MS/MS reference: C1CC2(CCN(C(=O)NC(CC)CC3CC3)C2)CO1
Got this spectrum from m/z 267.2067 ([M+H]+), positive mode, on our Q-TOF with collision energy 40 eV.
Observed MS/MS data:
77.0388 = 16 / 81.0703 = 46 / 82.0654 = 13 / 83.0857 = 21 / 91.0547 = 18 / 93.0705 = 54 / 111.0813 = 69 / 124.0767 = 24 / 126.0558 = 40 / 126.0923 = 20 / 128.1081 = 18 / 154.0871 = 100
CCS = 166.6
